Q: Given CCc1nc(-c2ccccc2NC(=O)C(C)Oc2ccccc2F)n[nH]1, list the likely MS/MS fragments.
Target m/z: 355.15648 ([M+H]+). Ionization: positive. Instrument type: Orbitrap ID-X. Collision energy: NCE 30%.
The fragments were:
# > 30 %
139.05536,189.11351,215.12927
# 5–30 %
188.10558,225.11366
# ≤ 5 %
226.12070,243.12431,355.15802
